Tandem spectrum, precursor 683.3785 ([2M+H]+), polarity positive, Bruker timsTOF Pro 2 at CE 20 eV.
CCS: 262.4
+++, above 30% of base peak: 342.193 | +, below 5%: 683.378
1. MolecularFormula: C18H23N5O2
